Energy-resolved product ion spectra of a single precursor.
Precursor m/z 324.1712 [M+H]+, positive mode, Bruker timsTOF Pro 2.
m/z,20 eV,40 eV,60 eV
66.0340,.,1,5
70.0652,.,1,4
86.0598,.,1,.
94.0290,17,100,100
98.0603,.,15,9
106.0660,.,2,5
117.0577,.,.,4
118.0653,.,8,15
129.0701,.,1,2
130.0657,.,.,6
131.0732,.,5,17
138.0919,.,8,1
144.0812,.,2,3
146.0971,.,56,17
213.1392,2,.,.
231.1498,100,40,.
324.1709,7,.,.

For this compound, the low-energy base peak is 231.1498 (C14H19N2O+) and the high-energy base peak is 94.0290 (C5H4NO+).
fragments	231.1498 C14H19N2O+, 146.0971 C10H12N+, 131.0732 C9H9N+, 118.0653 C8H8N+, 98.0603 C5H8NO+, 94.0290 C5H4NO+
formula	C19H21N3O2
smiles	O=C1CCCN1CCC1CN(C(=O)c2cc[nH]c2)c2ccccc21
